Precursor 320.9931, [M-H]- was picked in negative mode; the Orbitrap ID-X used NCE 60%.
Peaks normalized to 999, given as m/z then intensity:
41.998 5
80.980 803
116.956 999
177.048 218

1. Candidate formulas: C14H11ClN2OS2 (+0.8 ppm), C9H4Cl2N10 (+2.0 ppm), C19H8ClFS (-4.8 ppm), C13H16Cl2OS2 (-4.9 ppm); 50 CHNOPSFCl formulas within 5 ppm
2. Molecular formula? C14H11ClN2OS2
3. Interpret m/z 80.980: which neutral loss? C10H9ClN2OS
4. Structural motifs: amide, benzene ring, thiophene, thiazole, aryl chloride
5. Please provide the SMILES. CCc1cccc2sc(NC(=O)c3ccc(Cl)s3)nc12
